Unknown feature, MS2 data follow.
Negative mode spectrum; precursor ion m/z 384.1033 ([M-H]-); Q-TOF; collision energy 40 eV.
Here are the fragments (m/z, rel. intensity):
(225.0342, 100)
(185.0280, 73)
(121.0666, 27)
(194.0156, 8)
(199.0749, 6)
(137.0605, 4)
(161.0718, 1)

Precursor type [M-H]-; M(neutral) = 384.1033 + 1.0073 = 385.1106 Da.
Mass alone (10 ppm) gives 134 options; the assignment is C19H19N3O4S, error +2.5 ppm, RDBE 12.
Which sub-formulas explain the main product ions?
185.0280 C8H9O3S-, loss of C11H9N3O
121.0666 C8H9O-, loss of C11H9N3O3S
Which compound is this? N-[5-(2,3-dihydro-1H-inden-5-yl)-1,3,4-oxadiazol-2-yl]-3-(methoxymethyl)benzene-1-sulfonamide, C19H19N3O4S, SMILES COCc1cccc(S(=O)(=O)Nc2nnc(-c3ccc4c(c3)CCC4)o2)c1.
